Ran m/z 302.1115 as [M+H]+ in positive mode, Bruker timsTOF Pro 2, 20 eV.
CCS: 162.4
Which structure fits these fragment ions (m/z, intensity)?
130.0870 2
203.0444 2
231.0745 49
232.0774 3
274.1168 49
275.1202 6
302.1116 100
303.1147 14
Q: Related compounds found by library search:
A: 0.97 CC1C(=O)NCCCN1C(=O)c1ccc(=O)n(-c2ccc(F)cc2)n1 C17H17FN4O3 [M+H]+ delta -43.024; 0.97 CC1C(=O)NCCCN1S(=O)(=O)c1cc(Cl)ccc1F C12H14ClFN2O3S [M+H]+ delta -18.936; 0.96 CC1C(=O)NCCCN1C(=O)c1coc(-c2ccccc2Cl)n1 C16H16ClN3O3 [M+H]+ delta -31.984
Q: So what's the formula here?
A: C13H14F3N3O2
Q: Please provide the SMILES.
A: CC1C(=O)NCCCN1C(=O)c1cccc(C(F)(F)F)n1
